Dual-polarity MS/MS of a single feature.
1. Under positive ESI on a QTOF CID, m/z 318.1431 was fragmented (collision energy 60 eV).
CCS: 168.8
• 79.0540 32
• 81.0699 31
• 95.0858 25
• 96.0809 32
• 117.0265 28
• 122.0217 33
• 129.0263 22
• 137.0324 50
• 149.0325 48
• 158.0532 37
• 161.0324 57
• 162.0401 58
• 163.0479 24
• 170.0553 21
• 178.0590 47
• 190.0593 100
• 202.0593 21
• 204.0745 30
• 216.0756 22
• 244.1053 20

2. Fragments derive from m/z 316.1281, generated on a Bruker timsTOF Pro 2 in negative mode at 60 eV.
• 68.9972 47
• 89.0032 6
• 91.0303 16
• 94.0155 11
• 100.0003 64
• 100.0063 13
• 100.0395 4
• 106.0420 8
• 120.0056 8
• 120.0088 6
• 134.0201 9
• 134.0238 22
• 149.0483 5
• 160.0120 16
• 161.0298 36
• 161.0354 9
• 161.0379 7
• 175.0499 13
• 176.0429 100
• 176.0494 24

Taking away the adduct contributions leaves 317.1358 from 318.1431 as [M+H]+, 317.1354 from 316.1281 as [M-H]-.
{"formula": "C14H18F3N3O2", "fragments": "from the [M-H]- precursor, 176.0429 C6H5F3N3-, 175.0499 C7H6F3N2-, 160.0120 C5HF3N3-, 91.0303 C5H3N2-", "smiles": "Cc1nc(N2CCCC(CCC(=O)O)C2)cc(C(F)(F)F)n1", "name": "3-{1-[2-methyl-6-(trifluoromethyl)pyrimidin-4-yl]piperidin-3-yl}propanoic acid"}
